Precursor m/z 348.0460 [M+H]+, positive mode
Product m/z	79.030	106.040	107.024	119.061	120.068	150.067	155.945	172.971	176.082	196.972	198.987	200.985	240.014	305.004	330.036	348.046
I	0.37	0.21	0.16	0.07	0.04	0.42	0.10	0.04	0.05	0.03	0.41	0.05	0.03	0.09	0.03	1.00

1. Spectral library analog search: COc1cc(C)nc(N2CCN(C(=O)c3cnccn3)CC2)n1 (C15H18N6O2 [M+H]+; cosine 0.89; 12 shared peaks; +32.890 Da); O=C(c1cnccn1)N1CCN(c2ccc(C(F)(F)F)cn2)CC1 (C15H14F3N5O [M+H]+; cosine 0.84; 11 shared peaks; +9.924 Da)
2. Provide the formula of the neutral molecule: C14H14BrN5O
3. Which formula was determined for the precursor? C14H15BrN5O+
4. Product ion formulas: 305.004 C12H10BrN4O+; 198.987 C7H8BrN2+; 155.945 C5H3BrN+; 150.067 C7H8N3O+; 119.061 C7H7N2+; 107.024 C5H3N2O+; 106.040 C5H4N3+; 79.030 C4H3N2+
5. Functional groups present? amide, pyridine, piperazine, aryl bromide
6. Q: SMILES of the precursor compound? O=C(c1cnccn1)N1CCN(c2ccc(Br)cn2)CC1
7. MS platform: Bruker timsTOF Pro 2
8. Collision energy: 20/40/60 eV combined
9. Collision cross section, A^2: 168.7
